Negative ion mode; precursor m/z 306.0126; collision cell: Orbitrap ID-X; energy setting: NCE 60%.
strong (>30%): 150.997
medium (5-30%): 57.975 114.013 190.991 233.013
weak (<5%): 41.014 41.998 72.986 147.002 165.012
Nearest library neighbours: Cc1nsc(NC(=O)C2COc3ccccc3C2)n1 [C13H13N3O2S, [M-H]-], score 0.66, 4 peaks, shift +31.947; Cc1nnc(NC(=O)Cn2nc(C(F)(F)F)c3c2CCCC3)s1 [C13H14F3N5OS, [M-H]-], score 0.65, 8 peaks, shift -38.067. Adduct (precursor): [M-H]-. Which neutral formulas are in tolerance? C11H9N5O2S2 (+0.4 ppm), C9H8F6NO2P (+0.6 ppm), C9H10ClN3O7 (-2.8 ppm); 35 CHNOPSFCl formulas within 5 ppm. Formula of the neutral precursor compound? C11H9N5O2S2. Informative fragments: 41.998 = cyanate. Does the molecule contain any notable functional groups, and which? amide; thiophene; pyrimidine. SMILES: Cc1nnc(NC(=O)Cn2cnc3sccc3c2=O)s1.
